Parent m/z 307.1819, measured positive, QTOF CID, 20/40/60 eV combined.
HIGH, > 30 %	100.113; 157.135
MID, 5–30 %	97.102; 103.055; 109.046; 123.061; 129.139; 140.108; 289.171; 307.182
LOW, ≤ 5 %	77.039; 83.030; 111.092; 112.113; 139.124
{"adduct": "[M+H]+", "formula": "C17H23FN2O2", "groups": "amide; lactam; benzene ring; aryl fluoride", "smiles": "CCC1(CC)CNC(=O)C1NC(=O)CCc1ccc(F)cc1", "name": "N-(4,4-diethyl-2-oxopyrrolidin-3-yl)-3-(4-fluorophenyl)propanamide"}
